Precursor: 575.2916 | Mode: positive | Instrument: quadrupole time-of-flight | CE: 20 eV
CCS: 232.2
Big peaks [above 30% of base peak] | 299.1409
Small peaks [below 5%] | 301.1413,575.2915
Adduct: [2M+Na]+
Neutral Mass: 276.1508
Formula: C12H24N2O3S
